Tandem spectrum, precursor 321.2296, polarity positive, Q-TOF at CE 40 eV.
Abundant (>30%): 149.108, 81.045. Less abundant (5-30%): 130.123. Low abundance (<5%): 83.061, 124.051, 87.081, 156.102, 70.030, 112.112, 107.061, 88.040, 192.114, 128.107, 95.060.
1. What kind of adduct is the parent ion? [M+H]+
2. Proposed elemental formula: C17H28N4O2
3. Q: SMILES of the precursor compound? CCC1(C)CN(C(=O)NCc2ccn(C3CCCC3)n2)CCO1
